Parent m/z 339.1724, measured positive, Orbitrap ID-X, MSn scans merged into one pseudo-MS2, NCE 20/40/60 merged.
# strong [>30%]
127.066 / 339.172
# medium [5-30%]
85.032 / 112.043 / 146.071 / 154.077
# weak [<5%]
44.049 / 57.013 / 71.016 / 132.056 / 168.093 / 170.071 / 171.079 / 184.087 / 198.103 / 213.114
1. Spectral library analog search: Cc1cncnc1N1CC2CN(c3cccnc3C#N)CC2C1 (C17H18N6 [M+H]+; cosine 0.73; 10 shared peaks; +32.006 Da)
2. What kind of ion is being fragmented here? [M+H]+
3. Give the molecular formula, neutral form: C18H19FN6
4. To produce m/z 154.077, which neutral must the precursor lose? C11H11N3
5. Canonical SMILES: CCc1ncnc(N2CC3CN(c4ccc(C#N)nc4)CC3C2)c1F
